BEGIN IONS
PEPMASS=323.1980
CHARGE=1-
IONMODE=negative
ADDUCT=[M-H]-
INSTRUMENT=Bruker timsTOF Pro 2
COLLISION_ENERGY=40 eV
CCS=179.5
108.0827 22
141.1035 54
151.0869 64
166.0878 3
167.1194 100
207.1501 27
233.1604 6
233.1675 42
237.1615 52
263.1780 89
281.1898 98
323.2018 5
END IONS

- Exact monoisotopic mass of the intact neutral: 324.2049
- Formula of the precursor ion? C17H27N2O4-
- Which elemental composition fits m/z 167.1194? C9H15N2O-
- From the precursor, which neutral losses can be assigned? C2H2O (ketene) to 281.1898
- Give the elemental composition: C17H28N2O4
- Which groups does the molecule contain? amide, alcohol
- Structure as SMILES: C1CCC(NC(C)=O)(C(=O)NC2CC(O)C23CCOCC3)CC1
- Name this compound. 1-acetamido-N-[(1R,3R)-3-hydroxy-7-oxaspiro[3.5]nonan-1-yl]cyclohexane-1-carboxamide
